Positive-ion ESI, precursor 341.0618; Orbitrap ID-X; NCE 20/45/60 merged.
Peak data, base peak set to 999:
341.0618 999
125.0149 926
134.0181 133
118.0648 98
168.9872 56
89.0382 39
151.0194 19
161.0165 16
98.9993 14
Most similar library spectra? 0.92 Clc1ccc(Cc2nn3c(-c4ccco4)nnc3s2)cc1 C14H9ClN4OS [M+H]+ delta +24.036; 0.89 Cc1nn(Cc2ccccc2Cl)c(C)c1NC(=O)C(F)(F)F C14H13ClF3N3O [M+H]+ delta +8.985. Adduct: [M+H]+. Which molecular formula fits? C17H13ClN4S. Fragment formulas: 125.0149 C7H6Cl+; 89.0382 C7H5+. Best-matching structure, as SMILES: C(c1cccc(Cl)c1)c1nn2c(-c3ccc(C)cc3)nnc2s1. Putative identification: 6-(3-chlorobenzyl)-3-(4-methylphenyl)[1,2,4]triazolo[3,4-b][1,3,4]thiadiazole.
